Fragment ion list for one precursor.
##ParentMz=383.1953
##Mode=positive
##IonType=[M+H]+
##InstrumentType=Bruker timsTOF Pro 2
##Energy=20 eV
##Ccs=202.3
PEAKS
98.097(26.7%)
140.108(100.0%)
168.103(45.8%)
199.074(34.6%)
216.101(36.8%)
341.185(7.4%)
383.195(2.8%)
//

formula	C20H25F3N2O2
rdbe	8
groups	amide, benzene ring, trifluoromethyl
name	(2R)-3-cyclobutyl-2-acetamido-N-[(1r,3r)-3-[4-(trifluoromethyl)phenyl]cyclobutyl]propanamide
smiles	c1cc(C2CC(NC(=O)C(CC3CCC3)NC(C)=O)C2)ccc1C(F)(F)F
